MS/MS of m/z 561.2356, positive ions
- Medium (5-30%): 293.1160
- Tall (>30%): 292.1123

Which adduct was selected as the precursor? [2M+Na]+. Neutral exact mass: 269.1227. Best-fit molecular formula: C14H17F2NO2. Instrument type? Bruker timsTOF Pro 2. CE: 40 eV. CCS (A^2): 222.0.
